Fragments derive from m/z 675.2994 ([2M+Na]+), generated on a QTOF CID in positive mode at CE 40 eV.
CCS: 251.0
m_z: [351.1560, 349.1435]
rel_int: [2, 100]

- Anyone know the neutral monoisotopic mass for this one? 326.1543
- Molecular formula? C18H19FN4O
- Assign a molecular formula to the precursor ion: C36H38F2N8NaO2+
- Exercise: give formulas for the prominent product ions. 349.1435 C18H19FN4NaO+
